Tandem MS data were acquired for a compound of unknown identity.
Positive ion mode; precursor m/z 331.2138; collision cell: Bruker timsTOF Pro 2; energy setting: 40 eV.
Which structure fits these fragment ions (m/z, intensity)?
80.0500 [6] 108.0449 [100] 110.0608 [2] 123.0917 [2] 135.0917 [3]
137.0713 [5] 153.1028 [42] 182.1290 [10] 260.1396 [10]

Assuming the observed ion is [M+H]+, M is 331.2138 - 1.0073 = 330.2065 Da.
Accurate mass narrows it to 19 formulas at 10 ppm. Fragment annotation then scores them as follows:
C15H27FN4O3 -0.6 ppm, 95%
C16H31N2O3P -2.1 ppm, 89%
C18H26N4O2 +2.9 ppm, 99%
C15H30N4O2S -7.3 ppm, 93%
C11H23FN10O +7.5 ppm, 93%
Fragments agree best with C18H26N4O2, which has 8 rings plus double bonds and a +2.9 ppm error.
Candidate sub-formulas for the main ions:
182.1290 C9H16N3O+, loss of C9H11NO
153.1028 C8H13N2O+, loss of C10H14N2O
137.0713 C7H9N2O+, loss of C11H18N2O
108.0449 C6H6NO+, loss of C12H21N3O
80.0500 C5H6N+, loss of C13H21N3O2
Substructure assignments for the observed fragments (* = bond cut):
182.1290 *NCC1CCOC1c1ccnn1C
153.1028 *C1CCOC1c1ccnn1C
108.0449 *Cc1ccc(O*)nc1
80.0500 *c1ccc(*)nc1
It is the C18H26N4O2 compound drawn as CC(C)Oc1ccc(CNCC2CCOC2c2ccnn2C)cn1.
